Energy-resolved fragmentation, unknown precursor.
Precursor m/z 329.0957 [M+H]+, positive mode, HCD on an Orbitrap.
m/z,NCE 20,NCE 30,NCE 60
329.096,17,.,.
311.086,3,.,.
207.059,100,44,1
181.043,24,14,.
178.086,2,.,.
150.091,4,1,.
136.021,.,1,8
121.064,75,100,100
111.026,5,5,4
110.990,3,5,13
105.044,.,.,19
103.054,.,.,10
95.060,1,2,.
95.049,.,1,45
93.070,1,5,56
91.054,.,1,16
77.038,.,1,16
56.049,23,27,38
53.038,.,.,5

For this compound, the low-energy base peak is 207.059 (C10H11N2OS+) and the high-energy base peak is 121.064 (C8H9O+).
1. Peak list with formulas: 207.059 C10H11N2OS+; 181.043 C8H9N2OS+; 121.064 C8H9O+; 105.044 C6H5N2+; 103.054 C8H7+; 95.049 C6H7O+; 93.070 C7H9+; 91.054 C7H7+
2. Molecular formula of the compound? C17H16N2O3S
3. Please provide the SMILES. CC(Oc1ccccc1)C(=O)NCc1cc(-c2cccs2)on1
